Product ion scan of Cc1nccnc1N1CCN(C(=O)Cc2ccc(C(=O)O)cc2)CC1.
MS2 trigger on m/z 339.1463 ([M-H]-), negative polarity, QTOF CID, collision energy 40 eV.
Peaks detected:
**dominant [> 30 %]** 134.0728 [C7H8N3-]
**intermediate [5–30 %]** 177.1144 [C9H13N4-] 118.0410 [C6H4N3-] 108.0566 [C5H6N3-] 91.0551 [C7H7-] 117.0348 [C8H5O-] 132.0563 [C7H6N3-] 134.0369 107.0611 [C6H7N2-]
**minor [≤ 5 %]** 203.0940 [C10H11N4O-] 93.0464 [C5H5N2-]
Collision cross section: 190.9
